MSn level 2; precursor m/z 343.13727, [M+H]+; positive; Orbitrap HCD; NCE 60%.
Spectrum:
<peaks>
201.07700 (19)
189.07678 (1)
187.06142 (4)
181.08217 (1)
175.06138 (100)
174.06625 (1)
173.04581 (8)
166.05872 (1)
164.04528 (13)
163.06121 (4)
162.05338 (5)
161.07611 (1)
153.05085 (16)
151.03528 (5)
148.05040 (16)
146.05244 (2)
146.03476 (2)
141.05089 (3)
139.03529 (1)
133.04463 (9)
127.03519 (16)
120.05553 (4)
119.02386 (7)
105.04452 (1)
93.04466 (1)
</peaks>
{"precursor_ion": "C18H17F2N4O+", "formula": "C18H16F2N4O", "groups": "aniline nitrogen; benzene ring; pyridine; piperidine; pyrimidine; aryl fluoride", "smiles": "O=c1[nH]cnc2c(N3CCC(c4ccc(F)c(F)c4)CC3)nccc12"}
